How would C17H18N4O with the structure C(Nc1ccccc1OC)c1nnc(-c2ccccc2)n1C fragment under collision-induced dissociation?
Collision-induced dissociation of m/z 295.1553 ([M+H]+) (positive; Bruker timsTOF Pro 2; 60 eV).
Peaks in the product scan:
172.0878 16 C10H10N3+
160.0877 53 C9H10N3+
120.0455 100 C7H6NO+
119.0621 30
118.0660 75 C8H8N+
104.0504 11 C7H6N+
91.0552 11 C7H7+
77.0395 58 C6H5+
